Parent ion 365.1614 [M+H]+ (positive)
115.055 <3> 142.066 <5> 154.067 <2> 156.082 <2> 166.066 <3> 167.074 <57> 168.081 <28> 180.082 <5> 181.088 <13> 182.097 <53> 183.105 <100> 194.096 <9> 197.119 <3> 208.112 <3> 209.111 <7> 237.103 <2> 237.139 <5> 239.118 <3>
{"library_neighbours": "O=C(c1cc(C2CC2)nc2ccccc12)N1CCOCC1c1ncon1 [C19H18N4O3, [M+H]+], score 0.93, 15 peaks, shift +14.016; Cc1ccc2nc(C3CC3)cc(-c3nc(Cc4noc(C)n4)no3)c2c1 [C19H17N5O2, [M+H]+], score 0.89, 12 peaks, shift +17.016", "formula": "C20H20N4O3", "fragments": "237.139 C16H17N2+, 209.111 C14H13N2+, 194.096 C14H12N+, 183.105 C13H13N+, 182.097 C13H12N+, 168.081 C12H10N+, 167.074 C12H9N+, 142.066 C10H8N+", "smiles": "Cc1ccc2nc(C3CC3)cc(C(=O)N3CCOCC3c3ncon3)c2c1", "name": "2-cyclopropyl-6-methyl-4-[3-(1,2,4-oxadiazol-3-yl)morpholine-4-carbonyl]quinoline", "instrument": "Bruker timsTOF Pro 2", "collision_energy": "60 eV", "ccs": "188.2"}
